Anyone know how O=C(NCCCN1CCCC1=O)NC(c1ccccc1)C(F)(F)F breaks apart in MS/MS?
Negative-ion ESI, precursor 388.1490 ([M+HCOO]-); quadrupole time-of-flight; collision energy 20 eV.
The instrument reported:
dominant (over 30%): 342.144 [C16H19F3N3O2-]. intermediate (5 to 30%): 134.041 [C8H5FN-], 154.047 [C8H6F2N-], 272.141, 322.138 [C16H18F2N3O2-]. minor (up to 5%): 167.082 [C8H11N2O2-], 302.130 [C16H17FN3O2-].
CCS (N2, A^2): 186.6
